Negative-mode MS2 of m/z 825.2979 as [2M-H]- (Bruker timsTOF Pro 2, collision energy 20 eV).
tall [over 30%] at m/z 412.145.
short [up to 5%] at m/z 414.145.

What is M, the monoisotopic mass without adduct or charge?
413.1522
From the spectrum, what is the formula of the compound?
C20H23N5O3S
